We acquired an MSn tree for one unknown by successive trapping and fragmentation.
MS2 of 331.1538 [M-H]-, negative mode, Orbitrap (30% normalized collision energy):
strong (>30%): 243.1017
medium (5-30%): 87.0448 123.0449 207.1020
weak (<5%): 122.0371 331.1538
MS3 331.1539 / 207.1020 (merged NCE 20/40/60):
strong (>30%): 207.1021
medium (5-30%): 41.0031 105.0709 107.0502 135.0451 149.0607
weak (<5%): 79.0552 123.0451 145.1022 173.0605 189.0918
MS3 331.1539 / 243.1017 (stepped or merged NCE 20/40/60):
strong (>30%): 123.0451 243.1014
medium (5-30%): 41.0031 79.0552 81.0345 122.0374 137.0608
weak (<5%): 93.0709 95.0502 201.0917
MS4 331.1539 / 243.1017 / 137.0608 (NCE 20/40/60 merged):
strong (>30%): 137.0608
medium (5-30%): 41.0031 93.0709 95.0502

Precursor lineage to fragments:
C19H23O5-, minus C7H8O2 gives C12H15O3-
C19H23O5-, minus C4H8O2 gives C15H15O3-, minus C7H6O gives C8H9O2-
What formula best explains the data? C19H24O5
Best-matching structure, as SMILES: c1(O)cc(Oc2cc(C)cc(O)c2)cc(C)c1CC(O)C(C)(C)O
